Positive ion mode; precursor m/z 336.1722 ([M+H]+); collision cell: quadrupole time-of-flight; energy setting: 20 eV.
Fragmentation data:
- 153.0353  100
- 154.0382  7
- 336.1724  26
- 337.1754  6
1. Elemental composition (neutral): C17H22FN3O3
2. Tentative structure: c1cc(C(=O)N2CCC3C(C2)NC(=O)N3C(C)C)c(F)cc1OC
